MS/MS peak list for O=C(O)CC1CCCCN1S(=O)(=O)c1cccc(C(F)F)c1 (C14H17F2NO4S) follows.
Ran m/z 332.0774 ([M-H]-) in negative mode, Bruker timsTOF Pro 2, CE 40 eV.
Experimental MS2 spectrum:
```text
288.0890[68%] C13H16F2NO2S-
268.0822[16%]
206.0089[12%] C7H6F2NO2S-
190.9985[28%] C7H5F2O2S-
184.1117[3%]
177.1087[4%]
173.0076[41%] C7H6FO2S-
172.0001[100%] C7H5FO2S-
162.0585[3%] C6H12NO2S-
160.0428[5%]
142.0476[9%]
127.0373[11%] C7H5F2-
125.0412[3%]
108.0387[12%]
64.9710[3%] HO2S-
63.9626[5%] O2S-
```
Ion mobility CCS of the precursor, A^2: 167.2
